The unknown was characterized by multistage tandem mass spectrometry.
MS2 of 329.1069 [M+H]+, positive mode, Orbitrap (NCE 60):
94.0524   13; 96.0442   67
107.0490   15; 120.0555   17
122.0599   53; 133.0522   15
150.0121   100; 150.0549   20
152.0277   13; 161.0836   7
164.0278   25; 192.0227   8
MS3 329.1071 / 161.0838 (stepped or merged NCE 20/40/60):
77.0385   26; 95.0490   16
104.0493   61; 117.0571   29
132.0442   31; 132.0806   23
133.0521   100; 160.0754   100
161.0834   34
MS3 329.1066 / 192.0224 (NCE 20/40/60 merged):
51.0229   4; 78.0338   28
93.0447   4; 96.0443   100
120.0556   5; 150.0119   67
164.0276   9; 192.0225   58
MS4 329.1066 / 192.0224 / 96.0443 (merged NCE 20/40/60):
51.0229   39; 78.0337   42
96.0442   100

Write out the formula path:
C16H17N4O2S+, minus C6H6N3OS gives C10H11NO+
C16H17N4O2S+, minus C8H11NO gives C8H6N3OS+
Which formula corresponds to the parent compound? C16H16N4O2S. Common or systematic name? N-(4-ethoxyphenyl)-2-([1,2,4]triazolo[4,3-a]pyridin-3-ylsulfanyl)acetamide. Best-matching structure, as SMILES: CCOc1ccc(NC(=O)CSc2nnc3ccccn23)cc1.
